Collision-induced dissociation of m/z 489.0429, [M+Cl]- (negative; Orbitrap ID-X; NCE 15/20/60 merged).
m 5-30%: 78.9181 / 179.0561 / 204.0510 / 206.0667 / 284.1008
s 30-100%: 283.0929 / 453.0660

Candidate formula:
C20H19BrN6O2
Write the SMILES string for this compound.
Cn1c(=O)c2c(nc(NCc3cccnc3)n2Cc2cccc(Br)c2)n(C)c1=O
